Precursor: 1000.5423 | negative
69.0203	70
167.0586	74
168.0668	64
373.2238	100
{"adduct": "[M+Cl]-", "formula": "C52H79N5O12", "precursor_ion": "C52H79ClN5O12-", "fragments": "69.0203 CHN4-", "groups": "lactone; lactam; ketone; alcohol; methoxy; piperidine", "name": "42-(2-Tetrazolyl)rapamycin", "smiles": "COC1CC2CCC(C)C(O)(O2)C(=O)C(=O)N2CCCCC2C(=O)OC(C(C)CC2CCC(n3ncnn3)C(OC)C2)CC(=O)C(C)C=C(C)C(O)C(OC)C(=O)C(C)CC(C)C=CC=CC=C1C", "instrument": "Orbitrap ID-X, MSn scans merged into one pseudo-MS2", "collision_energy": "merged NCE 20/30/40/60"}
